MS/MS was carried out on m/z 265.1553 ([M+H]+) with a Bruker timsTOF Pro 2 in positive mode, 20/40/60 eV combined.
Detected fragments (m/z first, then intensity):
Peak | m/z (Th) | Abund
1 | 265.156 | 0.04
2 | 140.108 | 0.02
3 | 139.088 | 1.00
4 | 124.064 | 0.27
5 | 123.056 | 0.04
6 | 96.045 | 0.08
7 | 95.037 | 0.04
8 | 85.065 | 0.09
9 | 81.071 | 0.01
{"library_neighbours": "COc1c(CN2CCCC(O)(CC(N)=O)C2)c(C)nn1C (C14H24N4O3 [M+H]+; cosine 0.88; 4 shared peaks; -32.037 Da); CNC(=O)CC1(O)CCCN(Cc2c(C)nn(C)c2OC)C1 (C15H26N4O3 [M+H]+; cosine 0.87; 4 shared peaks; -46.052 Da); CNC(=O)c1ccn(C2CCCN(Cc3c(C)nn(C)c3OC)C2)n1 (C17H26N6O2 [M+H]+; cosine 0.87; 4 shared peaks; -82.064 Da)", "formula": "C14H20N2O3", "smiles": "COc1cccnc1N(C)C(=O)CC1CCCCO1", "name": "N-(3-methoxypyridin-2-yl)-N-methyl-2-(oxan-2-yl)acetamide"}
